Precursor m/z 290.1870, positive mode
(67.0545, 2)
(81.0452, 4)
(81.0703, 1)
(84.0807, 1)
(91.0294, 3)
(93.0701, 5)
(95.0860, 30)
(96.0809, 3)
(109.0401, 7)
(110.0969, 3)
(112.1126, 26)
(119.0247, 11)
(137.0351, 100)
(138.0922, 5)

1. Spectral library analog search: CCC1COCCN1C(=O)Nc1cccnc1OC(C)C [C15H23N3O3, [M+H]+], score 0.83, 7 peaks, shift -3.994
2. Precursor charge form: [M+H]+
3. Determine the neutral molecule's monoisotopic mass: 289.1790
4. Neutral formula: C16H23N3O2
5. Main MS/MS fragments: 137.0351 C6H5N2O2+; 119.0247 C6H3N2O+; 112.1126 C7H14N+; 109.0401 C5H5N2O+; 95.0860 C7H11+
6. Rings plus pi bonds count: 7
7. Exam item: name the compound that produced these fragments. N-[2-(propan-2-yloxy)pyridin-3-yl]-5-azaspiro[2.5]octane-5-carboxamide
8. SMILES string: CC(C)Oc1ncccc1NC(=O)N1CCCC2(CC2)C1
9. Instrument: Bruker timsTOF Pro 2
10. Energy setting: 40 eV
11. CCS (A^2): 173.2
